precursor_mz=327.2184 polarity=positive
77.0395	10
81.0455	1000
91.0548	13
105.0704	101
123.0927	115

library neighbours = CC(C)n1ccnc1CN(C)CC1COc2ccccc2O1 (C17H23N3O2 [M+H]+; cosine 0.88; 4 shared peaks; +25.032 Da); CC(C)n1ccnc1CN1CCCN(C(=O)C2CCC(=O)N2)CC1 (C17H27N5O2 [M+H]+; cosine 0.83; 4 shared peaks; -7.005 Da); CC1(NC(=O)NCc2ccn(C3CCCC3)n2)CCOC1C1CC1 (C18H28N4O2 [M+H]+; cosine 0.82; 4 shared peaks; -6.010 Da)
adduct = [M+H]+
candidate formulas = C19H26N4O (+1.4 ppm), C16H27FN4O2 (-2.1 ppm), C9H24F2N10O (+2.6 ppm), C11H30N6O3S (+3.4 ppm), C16H32F2O2S (+6.2 ppm); 21 CHNOPSFCl formulas within 10 ppm
formula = C19H26N4O
smiles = CC(C)n1ccc(CN2CCCNC(=O)C2Cc2ccccc2)n1
instrument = Bruker timsTOF Pro 2
collision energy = 60 eV
ccs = 176.2
